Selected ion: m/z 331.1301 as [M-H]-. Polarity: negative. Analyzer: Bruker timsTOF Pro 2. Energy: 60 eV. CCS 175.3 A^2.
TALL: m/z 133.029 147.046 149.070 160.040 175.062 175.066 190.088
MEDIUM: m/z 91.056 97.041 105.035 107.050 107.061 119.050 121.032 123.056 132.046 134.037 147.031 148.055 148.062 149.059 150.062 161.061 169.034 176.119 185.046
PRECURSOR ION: C17H19N2O5-
FORMULA: C17H20N2O5
RDBE: 9
SMILES: COc1ccc(C2CCCN2Cc2nc(C(=O)O)co2)c(OC)c1
